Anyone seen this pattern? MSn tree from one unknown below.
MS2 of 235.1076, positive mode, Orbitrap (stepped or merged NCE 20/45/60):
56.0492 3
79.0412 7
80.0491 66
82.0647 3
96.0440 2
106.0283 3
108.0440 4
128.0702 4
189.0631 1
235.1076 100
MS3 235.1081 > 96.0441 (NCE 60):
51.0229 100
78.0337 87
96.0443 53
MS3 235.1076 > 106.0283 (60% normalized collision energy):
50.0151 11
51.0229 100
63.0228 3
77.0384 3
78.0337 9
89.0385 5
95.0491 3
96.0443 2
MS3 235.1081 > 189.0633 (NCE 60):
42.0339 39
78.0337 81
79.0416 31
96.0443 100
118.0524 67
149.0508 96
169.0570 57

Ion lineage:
C12H15N2O3+ -(C7H9NO2)-> C5H6NO+
C12H15N2O3+ -(C6H11NO2)-> C6H4NO+
1. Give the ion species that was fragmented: [M+H]+
2. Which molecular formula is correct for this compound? C12H14N2O3
3. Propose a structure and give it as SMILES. O=C(O)C1CCCN(C(=O)c2ccncc2)C1
